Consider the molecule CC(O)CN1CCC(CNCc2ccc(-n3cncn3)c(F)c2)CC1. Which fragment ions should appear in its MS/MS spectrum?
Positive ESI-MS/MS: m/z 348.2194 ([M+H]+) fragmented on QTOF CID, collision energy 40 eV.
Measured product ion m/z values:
98.0966; I=19
122.0405; I=3
138.1281; I=4
149.0514; I=8
156.1389; I=100
176.0626; I=11
